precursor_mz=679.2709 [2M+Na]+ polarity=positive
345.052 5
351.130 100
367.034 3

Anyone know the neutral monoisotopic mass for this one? 328.1399. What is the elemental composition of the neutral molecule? C16H19F3N2O2. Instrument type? Bruker timsTOF Pro 2. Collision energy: stepped 20/40/60 eV. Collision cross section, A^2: 242.1.
